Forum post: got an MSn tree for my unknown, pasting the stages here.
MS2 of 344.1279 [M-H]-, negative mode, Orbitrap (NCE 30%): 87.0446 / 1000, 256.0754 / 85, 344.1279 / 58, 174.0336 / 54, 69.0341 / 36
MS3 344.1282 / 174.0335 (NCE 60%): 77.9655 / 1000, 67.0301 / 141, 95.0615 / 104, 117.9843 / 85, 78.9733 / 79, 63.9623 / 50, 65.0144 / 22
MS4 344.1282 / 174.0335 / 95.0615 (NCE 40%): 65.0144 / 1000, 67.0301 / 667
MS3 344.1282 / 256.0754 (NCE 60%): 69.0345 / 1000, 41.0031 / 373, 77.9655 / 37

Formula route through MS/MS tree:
C14H22N3O5S-, minus C9H14O3 gives C5H8N3O2S-, minus HNO2S gives C5H7N2-
C14H22N3O5S-, minus C4H8O2 gives C10H14N3O3S-
Formula	C14H23N3O5S
Smiles	CCn1cc(S(=O)(=O)N2CCC(O)(C(C)(C)C(=O)O)CC2)cn1
